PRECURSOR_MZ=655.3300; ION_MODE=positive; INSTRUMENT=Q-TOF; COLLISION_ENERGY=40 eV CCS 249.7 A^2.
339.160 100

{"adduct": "[2M+Na]+", "formula": "C17H21FN4O"}
